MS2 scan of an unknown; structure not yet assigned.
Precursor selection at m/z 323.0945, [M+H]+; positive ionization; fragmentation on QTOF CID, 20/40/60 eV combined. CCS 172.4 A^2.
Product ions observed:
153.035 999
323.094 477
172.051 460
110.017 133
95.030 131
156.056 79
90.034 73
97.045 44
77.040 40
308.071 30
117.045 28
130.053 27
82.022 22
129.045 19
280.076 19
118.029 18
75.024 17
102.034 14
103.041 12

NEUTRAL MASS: 322.0866
PRECURSOR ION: C17H12FN4O2+
FRAGMENTS: 97.045 C6H6F+; 95.030 C6H4F+
FORMULA: C17H11FN4O2
RDBE: 14
GROUPS: methoxy, benzene ring, aryl fluoride
SMILES: COc1ccc(-c2nc(-c3ccc4nccnc4c3)no2)c(F)c1
